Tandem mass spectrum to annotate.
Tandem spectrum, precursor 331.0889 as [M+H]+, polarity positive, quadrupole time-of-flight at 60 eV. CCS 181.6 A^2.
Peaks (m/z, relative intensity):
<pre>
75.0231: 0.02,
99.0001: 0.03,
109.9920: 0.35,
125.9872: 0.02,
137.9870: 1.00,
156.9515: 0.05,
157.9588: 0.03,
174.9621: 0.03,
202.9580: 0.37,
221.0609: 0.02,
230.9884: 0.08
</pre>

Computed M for [M+H]+: 331.0889 - 1.0073 = 330.0816
85 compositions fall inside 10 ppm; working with C14H19ClN2O3S (+3.4 ppm; RDBE 6).
With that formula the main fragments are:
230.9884 C9H8ClO3S+, loss of C5H12N2
202.9580 C7H4ClO3S+, loss of C7H16N2
157.9588 C6H3ClOS+, loss of C8H17N2O2
156.9515 C6H2ClOS+, loss of C8H18N2O2
137.9870 C7H3ClO+, loss of C7H17N2O2S
Result: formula C14H19ClN2O3S, SMILES CCS(=O)(=O)c1ccc(Cl)c(C(=O)N2CCCC(N)C2)c1
